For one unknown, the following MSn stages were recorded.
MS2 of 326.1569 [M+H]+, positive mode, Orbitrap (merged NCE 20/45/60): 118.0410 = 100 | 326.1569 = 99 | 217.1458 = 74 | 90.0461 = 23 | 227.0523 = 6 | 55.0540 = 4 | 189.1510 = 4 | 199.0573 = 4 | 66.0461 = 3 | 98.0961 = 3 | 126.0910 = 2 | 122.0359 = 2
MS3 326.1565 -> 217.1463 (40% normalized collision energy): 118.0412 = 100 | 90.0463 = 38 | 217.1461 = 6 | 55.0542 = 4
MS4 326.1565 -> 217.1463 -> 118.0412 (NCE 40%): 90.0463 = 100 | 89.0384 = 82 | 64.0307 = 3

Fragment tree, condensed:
C20H24NOS+ -(C6H5S)-> C14H19NO+ -(C6H13N)-> C8H6O+
Q: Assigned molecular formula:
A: C20H23NOS
Q: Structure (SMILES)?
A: C1CCCCCN1C(=O)c1ccc(CSc2ccccc2)cc1
